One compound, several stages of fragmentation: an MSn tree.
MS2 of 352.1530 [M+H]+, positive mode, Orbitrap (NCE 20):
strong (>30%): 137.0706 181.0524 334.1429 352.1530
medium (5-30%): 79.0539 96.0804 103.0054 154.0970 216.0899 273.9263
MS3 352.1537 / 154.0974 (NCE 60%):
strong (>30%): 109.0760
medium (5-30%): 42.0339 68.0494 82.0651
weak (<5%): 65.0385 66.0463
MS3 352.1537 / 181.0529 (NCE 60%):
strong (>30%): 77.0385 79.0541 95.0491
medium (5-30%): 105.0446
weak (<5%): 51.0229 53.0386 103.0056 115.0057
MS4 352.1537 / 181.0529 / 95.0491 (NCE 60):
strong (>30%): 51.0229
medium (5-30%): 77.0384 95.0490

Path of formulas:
C16H23ClN5O2+, minus C9H11ClN2O gives C7H12N3O+
C16H23ClN5O2+, minus C7H13N3O2 gives C9H10ClN2+
formula: C16H22ClN5O2
smiles: Cc1cc(CC(=O)NC2CC(Cn3cc(Cl)cn3)CC2O)n(C)n1
